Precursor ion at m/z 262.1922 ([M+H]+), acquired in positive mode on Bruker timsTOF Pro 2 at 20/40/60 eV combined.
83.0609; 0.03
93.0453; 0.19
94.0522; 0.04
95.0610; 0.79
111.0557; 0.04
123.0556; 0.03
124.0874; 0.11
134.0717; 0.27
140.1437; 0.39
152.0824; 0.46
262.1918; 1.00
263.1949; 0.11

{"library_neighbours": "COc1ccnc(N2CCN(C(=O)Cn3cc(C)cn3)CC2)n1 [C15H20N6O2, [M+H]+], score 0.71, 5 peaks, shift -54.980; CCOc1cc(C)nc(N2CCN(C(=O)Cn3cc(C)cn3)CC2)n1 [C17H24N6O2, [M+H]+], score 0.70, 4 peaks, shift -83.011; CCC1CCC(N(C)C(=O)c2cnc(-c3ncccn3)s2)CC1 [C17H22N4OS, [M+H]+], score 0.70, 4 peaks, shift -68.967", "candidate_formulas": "C12H24FN3O2 (-1.3 ppm), C15H23N3O (+3.1 ppm), C14H28ClNO (-3.9 ppm), C8H20FN9 (+9.0 ppm); 6 CHNOPSFCl formulas within 10 ppm", "formula": "C15H23N3O", "rdbe": "6", "smiles": "Cc1nccc(C(=O)N(C)C2CCCCCCC2)n1"}
